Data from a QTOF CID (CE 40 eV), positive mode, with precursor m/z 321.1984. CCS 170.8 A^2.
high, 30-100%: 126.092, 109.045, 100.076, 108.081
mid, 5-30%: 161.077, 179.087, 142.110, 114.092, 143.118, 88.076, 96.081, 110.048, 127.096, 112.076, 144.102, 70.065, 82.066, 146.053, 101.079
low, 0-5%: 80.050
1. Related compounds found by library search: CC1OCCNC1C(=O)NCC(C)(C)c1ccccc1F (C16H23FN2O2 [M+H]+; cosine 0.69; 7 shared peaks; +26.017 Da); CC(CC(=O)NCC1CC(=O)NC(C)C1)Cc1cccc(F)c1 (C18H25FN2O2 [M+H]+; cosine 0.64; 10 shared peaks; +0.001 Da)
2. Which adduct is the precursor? [M+H]+
3. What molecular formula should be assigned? C18H25FN2O2
4. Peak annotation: 179.087 C11H12FO+, 161.077 C11H10F+, 142.110 C7H14N2O+, 126.092 C7H12NO+, 114.092 C6H12NO+, 109.045 C7H6F+, 108.081 C7H10N+, 100.076 C5H10NO+
5. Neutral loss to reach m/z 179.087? C7H14N2O
6. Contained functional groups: amide; alcohol; tertiary amine; benzene ring; pyrrolidine; aryl fluoride
7. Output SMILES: CC(CC(=O)N1CC(N2CCC(O)C2)C1)Cc1cccc(F)c1
